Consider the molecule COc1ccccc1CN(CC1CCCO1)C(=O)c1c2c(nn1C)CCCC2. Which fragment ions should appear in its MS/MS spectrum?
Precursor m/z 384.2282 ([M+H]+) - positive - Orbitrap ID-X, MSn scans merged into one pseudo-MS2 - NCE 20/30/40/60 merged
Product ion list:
peakList = [(51.0229, 5), (63.0229, 3), (65.0385, 62), (77.0385, 4), (91.0542, 100), (93.0698, 13), (95.0491, 4), (107.0492, 4), (109.0648, 20), (119.0604, 3), (121.0646, 73), (163.0866, 9), (257.1648, 4), (384.2278, 8)]
